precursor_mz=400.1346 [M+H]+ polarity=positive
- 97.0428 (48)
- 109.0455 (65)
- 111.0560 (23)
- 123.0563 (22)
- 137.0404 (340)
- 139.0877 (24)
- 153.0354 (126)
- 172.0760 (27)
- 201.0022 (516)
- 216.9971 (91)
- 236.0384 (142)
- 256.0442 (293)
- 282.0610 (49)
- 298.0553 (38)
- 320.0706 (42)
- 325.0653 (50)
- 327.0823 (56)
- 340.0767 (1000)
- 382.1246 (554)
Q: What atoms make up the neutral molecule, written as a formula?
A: C17H22FN3O5S
Q: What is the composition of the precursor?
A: C17H23FN3O5S+
Q: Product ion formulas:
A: 382.1246 C17H21FN3O4S+, 340.0767 C14H15FN3O4S+, 256.0442 C11H11FNO3S+, 201.0022 C8H6FO3S+, 137.0404 C8H6FO+
Q: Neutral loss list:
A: H2O (water) to 382.1246
Q: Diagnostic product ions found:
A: 109.0455 = fluorobenzyl
Q: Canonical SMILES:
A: Cc1cc(C(=O)O)c(F)c(S(=O)(=O)N2CCC3C(C2)NC(=O)N3C(C)C)c1
Q: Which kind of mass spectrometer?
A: Bruker timsTOF Pro 2
Q: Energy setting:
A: 40 eV
Q: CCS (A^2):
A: 180.2
